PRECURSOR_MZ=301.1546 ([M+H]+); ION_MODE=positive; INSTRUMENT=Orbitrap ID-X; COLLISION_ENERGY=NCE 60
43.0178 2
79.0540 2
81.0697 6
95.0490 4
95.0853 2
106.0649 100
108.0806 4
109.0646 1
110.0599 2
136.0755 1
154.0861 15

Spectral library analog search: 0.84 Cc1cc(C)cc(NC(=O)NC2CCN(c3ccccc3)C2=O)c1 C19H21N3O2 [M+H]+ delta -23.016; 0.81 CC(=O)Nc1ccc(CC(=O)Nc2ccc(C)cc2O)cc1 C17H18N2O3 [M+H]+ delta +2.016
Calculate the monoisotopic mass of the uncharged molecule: 300.1474
Formulas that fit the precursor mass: C17H20N2O3 (-0.2 ppm), C9H22ClFN6O2 (-1.2 ppm), C12H20F4N2O2 (+4.1 ppm); 16 CHNOPSFCl formulas within 5 ppm
Q: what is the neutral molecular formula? C17H20N2O3
Assigned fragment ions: 154.0861 C8H12NO2+; 106.0649 C7H8N+; 81.0697 C6H9+
What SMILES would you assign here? C1CCCC2C(=O)N(CN(C(C)=O)c3ccccc3)C(=O)C12
